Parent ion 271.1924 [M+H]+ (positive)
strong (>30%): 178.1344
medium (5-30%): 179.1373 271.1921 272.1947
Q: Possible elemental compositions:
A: C16H22N4 (+2.5 ppm), C15H26O4 (+7.5 ppm), C13H26N4S (-10.0 ppm); 6 CHNOPSFCl formulas within 10 ppm
Q: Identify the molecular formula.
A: C16H22N4
Q: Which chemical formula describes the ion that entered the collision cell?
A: C16H23N4+
Q: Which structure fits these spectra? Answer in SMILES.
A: Cc1cc(C2CCCN(CCc3ccccn3)C2)n[nH]1
Q: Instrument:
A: Bruker timsTOF Pro 2
Q: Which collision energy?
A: 20 eV
Q: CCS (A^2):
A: 160.7
